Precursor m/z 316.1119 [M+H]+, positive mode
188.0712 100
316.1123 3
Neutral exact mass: 315.1041
Elemental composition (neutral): C16H17N3O2S
The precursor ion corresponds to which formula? C16H18N3O2S+
Which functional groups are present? amide; lactam; benzene ring; thiazole
Proposed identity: N,1-dimethyl-2-oxo-N-[(1,3-thiazol-2-yl)methyl]-1,2,3,4-tetrahydroquinoline-6-carboxamide
Assigned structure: CN(Cc1nccs1)C(=O)c1ccc2c(c1)CCC(=O)N2C
MS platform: Bruker timsTOF Pro 2
Which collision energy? 20 eV
CCS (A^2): 178.5
